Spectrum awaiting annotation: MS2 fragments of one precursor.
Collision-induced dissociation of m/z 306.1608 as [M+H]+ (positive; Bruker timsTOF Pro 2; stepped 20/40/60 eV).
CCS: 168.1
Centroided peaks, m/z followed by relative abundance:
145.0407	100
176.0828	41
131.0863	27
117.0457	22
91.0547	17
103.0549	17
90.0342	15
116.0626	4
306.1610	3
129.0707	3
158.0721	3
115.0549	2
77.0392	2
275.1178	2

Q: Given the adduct [M+H]+, what is the neutral mass? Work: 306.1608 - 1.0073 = 305.1535 Da.
Only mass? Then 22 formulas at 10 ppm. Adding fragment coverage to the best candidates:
C16H20FN3O2 -1.4 ppm, 99%
C19H19N3O +2.3 ppm, 99%
C16H23N3OS -8.7 ppm, 99%
Equal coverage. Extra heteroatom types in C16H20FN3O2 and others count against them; C19H19N3O stands (+2.3 ppm, RDBE 12).
How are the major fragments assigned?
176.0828 C9H10N3O+, loss of C10H10
145.0407 C8H5N2O+, loss of C11H15N
131.0863 C10H11+, loss of C9H9N3O
117.0457 C7H5N2+, loss of C12H15NO
116.0626 C9H8+, loss of C10H12N3O
103.0549 C8H7+, loss of C11H13N3O
91.0547 C7H7+, loss of C12H13N3O
90.0342 C6H4N+, loss of C13H16N2O
Fragment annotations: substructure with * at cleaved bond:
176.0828 *N(C)C(=O)c1cccc2cn[nH]c12
145.0407 *C(=O)c1cccc2cn[nH]c12
131.0863 *CC1(c2ccccc2)CC1
117.0457 *c1cccc2cn[nH]c12
Identity: N-methyl-N-[(1-phenylcyclopropyl)methyl]-1H-indazole-7-carboxamide, C19H19N3O, structure CN(CC1(c2ccccc2)CC1)C(=O)c1cccc2cn[nH]c12.
